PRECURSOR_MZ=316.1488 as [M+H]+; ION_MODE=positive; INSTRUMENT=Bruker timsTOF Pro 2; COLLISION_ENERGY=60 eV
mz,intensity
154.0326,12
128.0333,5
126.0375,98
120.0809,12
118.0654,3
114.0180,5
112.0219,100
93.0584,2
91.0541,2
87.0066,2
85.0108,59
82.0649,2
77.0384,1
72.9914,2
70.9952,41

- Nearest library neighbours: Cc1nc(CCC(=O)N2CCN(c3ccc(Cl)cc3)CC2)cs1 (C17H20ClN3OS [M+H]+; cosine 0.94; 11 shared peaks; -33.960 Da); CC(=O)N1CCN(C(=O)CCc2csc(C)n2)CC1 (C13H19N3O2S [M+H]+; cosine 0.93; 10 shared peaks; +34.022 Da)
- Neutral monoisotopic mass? 315.1405
- Candidate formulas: C12H16F3N7 (-1.3 ppm), C17H21N3OS (+3.1 ppm), C11H23F2N3O3S (-4.1 ppm); 34 CHNOPSFCl formulas within 10 ppm
- Write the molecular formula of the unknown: C17H21N3OS
- What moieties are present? amide, aniline nitrogen, benzene ring, piperazine, thiazole
- Structure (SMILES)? Cc1nc(CCC(=O)N2CCN(c3ccccc3)CC2)cs1
